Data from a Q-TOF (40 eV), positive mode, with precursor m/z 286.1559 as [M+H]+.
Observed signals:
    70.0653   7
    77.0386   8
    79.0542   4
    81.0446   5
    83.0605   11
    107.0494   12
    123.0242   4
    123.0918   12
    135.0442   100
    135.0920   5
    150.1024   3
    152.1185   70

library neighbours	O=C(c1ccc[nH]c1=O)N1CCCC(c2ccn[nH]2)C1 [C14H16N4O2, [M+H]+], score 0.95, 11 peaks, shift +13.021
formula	C16H19N3O2
precursor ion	C16H20N3O2+
fragments	152.1185 C8H14N3+; 135.0920 C8H11N2+; 135.0442 C8H7O2+; 123.0918 C7H11N2+; 107.0494 C7H7O+; 83.0605 C4H7N2+; 77.0386 C6H5+; 70.0653 C4H8N+
diagnostic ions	77.0386 = phenyl
smiles	Cc1ccc(C(=O)N2CCCC(c3ccn[nH]3)C2)c(O)c1
